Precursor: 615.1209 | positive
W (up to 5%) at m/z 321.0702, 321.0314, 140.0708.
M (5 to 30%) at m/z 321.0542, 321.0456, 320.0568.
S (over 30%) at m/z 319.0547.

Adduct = [2M+Na]+
Formula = C13H16N2O2S2
Precursor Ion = C26H32N4NaO4S4+
Smiles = COCCn1c(SC)nc2sc3c(c2c1=O)CCC3
Name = 11-(2-methoxyethyl)-10-(methylsulfanyl)-7-thia-9,11-diazatricyclo[6.4.0.0,2,6]dodeca-1(8),2(6),9-trien-12-one
Instrument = Bruker timsTOF Pro 2
Collision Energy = 60 eV
Ccs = 222.2
